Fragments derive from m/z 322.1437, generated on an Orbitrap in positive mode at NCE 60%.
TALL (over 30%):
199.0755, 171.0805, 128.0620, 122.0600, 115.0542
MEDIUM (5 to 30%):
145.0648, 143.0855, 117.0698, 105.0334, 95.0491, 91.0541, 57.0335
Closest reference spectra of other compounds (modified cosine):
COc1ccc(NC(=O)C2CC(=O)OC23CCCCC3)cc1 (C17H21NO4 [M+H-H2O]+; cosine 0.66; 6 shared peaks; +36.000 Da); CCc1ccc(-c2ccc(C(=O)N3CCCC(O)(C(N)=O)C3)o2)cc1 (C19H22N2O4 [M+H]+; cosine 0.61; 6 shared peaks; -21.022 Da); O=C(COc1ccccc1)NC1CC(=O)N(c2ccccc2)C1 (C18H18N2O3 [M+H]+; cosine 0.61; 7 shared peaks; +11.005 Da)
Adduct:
[M+H]+
Neutral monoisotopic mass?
321.1365
Which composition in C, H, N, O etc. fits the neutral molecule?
C20H19NO3
Mass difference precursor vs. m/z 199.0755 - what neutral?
C7H9NO
